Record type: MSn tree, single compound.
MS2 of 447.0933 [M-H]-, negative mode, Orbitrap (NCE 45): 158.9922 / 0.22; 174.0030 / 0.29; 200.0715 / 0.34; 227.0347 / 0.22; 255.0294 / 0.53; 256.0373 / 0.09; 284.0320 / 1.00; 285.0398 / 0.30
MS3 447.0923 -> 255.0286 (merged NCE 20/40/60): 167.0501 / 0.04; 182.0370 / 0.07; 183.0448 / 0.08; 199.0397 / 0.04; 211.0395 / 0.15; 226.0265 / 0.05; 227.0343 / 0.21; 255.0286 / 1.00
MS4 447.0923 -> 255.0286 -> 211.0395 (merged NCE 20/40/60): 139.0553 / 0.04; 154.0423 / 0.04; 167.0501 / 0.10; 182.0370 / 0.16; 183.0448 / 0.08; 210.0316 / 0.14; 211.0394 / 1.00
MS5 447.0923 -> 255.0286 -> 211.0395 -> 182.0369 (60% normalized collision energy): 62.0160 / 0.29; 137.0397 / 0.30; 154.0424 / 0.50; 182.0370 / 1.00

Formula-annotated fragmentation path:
C21H19O11- -(C7H12O6)-> C14H7O5- -(CO2)-> C13H7O3- -(CHO)-> C12H6O2-
Q: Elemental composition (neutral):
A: C21H20O11
Q: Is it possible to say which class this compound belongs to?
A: Phenylpropanoids and polyketides > Flavonoids > Flavonoid glycosides
Q: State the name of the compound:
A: Astragalin
Q: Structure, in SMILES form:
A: Oc1ccc(-c2oc3cc(O)cc(O)c3c(=O)c2OC2OC(CO)C(O)C(O)C2O)cc1
Q: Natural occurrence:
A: Camellia sinensis, Phaseolus vulgaris, Ginkgo biloba, among others
